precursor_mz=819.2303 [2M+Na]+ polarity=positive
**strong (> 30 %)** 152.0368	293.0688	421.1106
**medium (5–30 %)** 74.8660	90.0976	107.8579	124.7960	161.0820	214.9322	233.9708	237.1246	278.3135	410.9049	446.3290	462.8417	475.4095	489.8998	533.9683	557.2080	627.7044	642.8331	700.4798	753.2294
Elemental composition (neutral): C15H22N6O3S2. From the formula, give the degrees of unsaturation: 8. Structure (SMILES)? N(CC(O)CNC(=O)Nc1nc(C)c(C)s1)C(=O)Nc1nc(C)c(C)s1. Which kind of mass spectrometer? Bruker timsTOF Pro 2. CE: 20/40/60 eV combined. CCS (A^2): 277.3.
